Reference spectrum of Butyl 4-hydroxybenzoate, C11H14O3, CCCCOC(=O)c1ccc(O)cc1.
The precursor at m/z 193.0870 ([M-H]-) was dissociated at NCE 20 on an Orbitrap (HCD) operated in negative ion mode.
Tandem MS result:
92.0267(29) "C6H4O-", 93.0341(69) "C6H5O-", 136.0162(158) "C7H4O3-", 137.0240(203) "C7H5O3-", 193.0865(1000) "C11H13O3-"
